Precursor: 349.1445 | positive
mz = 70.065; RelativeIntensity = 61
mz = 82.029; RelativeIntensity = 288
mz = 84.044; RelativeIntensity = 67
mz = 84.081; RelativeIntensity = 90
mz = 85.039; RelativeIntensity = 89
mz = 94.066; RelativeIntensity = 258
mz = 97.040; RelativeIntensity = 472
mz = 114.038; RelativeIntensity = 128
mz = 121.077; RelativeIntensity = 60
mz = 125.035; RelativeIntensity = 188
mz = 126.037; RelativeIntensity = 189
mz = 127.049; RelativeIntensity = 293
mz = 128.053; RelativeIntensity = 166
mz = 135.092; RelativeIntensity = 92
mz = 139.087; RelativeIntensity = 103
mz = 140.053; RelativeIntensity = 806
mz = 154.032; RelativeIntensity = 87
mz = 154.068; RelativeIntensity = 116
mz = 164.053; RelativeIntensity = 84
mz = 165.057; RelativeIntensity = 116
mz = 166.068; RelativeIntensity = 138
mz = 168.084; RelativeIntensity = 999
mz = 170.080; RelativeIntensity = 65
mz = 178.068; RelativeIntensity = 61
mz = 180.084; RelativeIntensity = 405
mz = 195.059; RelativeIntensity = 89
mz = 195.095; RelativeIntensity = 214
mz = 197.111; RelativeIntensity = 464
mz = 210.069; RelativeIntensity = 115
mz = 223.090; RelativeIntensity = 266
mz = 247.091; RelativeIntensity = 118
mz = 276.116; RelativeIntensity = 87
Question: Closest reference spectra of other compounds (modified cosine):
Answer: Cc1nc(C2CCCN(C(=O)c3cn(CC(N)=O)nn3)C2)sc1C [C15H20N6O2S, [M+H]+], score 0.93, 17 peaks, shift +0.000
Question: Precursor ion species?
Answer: [M+H]+
Question: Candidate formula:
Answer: C15H20N6O2S
Question: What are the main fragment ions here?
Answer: 223.090 C11H15N2OS+, 197.111 C10H17N2S+, 195.095 C10H15N2S+, 180.084 C10H14NS+, 168.084 C9H14NS+, 140.053 C7H10NS+, 94.066 C6H8N+, 82.029 C4H4NO+
Question: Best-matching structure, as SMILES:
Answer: CCc1csc(C2CCCN(C(=O)c3cn(CC(N)=O)nn3)C2)n1
Question: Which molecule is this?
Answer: 2-{4-[3-(4-ethyl-1,3-thiazol-2-yl)piperidine-1-carbonyl]-1H-1,2,3-triazol-1-yl}acetamide
Question: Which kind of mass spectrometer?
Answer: Bruker timsTOF Pro 2
Question: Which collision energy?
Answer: 40 eV
Question: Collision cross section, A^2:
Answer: 180.1
